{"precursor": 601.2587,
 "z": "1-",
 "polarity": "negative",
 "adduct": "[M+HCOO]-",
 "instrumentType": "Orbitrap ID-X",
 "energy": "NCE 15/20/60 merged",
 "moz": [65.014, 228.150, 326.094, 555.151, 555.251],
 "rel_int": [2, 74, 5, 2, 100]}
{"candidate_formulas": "C26H36F4N6OS (-0.4 ppm), C31H33FN6O3 (+1.2 ppm), C23H46ClN4O5PS (-1.8 ppm), C31H42ClN2O3P (-3.0 ppm), C22H38F6N2O7 (+3.9 ppm); 196 CHNOPSFCl formulas within 5 ppm", "formula": "C31H33FN6O3", "precursor_ion": "C32H34FN6O5-", "fragments": "555.251 C31H32FN6O3-; 228.150 C14H18N3-", "groups": "alcohol, urea, benzene ring, pyrazole, aryl fluoride", "smiles": "Fc1ccc(Oc2ccc3c(cnn3CCO)c2)c(CNC(=O)Nc2cc(C(C)(C)C)nn2-c2ccc(C)cc2)c1", "name": "Pexmetinib"}
